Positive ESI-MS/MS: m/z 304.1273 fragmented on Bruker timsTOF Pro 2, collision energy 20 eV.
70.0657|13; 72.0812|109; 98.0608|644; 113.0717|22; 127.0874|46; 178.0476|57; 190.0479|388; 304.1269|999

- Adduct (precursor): [M+H]+
- Formula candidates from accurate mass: C13H16F3N3O2 (+1.9 ppm), C10H23ClFN3O2S (+5.5 ppm), C8H23ClN5O3P (-8.8 ppm), C10H20F3N3O2S (-9.3 ppm), C11H15F6N3 (+9.9 ppm); 33 CHNOPSFCl formulas within 10 ppm
- Proposed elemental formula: C13H16F3N3O2
- Interpreted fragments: 190.0479 C8H7F3NO+; 178.0476 C7H7F3NO+; 127.0874 C6H11N2O+; 98.0608 C5H8NO+; 72.0812 C4H10N+
- Substructures: urea; pyridine; pyrrolidine; trifluoromethyl
- Compound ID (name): N-{[2-(2,2,2-trifluoroethoxy)pyridin-3-yl]methyl}pyrrolidine-1-carboxamide
- In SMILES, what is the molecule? O=C(NCc1cccnc1OCC(F)(F)F)N1CCCC1
